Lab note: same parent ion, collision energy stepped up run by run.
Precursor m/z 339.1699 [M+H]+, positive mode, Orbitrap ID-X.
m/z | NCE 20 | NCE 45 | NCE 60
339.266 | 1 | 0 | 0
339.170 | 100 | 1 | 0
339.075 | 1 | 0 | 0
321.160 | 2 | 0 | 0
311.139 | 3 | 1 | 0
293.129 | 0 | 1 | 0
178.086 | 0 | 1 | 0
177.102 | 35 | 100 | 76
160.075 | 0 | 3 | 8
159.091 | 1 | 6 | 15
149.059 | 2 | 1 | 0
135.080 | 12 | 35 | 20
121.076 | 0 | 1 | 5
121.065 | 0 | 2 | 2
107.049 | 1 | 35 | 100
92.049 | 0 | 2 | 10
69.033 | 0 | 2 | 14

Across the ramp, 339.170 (C20H23N2O3+) is the base peak at the low end and 107.049 (C7H7O+) at the high end.
1. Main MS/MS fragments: 177.102 C10H13N2O+; 159.091 C10H11N2+; 135.080 C9H11O+; 107.049 C7H7O+; 92.049 C6H6N+; 69.033 C4H5O+
2. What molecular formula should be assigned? C20H22N2O3
3. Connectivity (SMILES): CCOc1ccc(CC(=O)Nc2cccc(N3CCCC3=O)c2)cc1
